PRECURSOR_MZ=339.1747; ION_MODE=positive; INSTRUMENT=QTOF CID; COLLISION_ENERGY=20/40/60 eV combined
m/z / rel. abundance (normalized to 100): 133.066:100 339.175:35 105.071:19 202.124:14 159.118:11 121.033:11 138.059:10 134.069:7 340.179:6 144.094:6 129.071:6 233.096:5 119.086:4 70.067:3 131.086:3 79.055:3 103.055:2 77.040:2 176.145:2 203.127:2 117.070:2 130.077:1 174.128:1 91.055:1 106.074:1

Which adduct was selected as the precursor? [M+H]+. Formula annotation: C17H26N2O3S. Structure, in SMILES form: C1CC(c2cccc(C)c2C)N(C(=O)NCCCS(C)(=O)=O)C1.
